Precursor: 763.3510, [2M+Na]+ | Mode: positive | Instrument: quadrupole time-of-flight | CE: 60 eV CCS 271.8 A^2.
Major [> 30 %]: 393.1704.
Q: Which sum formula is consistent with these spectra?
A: C20H23FN4O2
